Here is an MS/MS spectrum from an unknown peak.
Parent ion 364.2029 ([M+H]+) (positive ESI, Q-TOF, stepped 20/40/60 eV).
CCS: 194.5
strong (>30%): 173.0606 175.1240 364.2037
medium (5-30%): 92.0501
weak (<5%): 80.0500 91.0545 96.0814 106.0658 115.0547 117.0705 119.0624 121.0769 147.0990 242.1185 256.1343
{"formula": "C22H25N3O2", "smiles": "Cc1c(C(=O)NC2CCN(Cc3ccncc3)CC2)oc2c(C)cccc12", "name": "3,7-dimethyl-N-{1-[(pyridin-4-yl)methyl]piperidin-4-yl}-1-benzofuran-2-carboxamide"}
